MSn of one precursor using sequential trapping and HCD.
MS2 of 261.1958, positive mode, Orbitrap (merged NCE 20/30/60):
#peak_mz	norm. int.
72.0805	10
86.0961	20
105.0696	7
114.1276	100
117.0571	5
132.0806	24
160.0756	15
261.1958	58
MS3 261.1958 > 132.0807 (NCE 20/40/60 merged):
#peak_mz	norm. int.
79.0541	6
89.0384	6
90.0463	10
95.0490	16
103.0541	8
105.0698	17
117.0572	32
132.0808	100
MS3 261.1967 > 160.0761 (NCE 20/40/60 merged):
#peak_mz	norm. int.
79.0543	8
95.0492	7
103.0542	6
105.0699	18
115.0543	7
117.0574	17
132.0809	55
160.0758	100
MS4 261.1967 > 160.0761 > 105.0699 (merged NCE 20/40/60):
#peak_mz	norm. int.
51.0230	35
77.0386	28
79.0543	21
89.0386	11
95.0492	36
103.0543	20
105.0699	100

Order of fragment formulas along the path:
C16H25N2O+ -(C7H15NO)-> C9H10N+
C16H25N2O+ -(C6H15N)-> C10H10NO+ -(C2HNO)-> C8H9+
1. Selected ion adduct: [M+H]+
2. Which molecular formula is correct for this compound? C16H24N2O
3. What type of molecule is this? Organoheterocyclic compounds > Indoles and derivatives > Indolines
4. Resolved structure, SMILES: CCCN(CCC)CCc1cccc2c1CC(=O)N2
5. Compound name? ropinirole
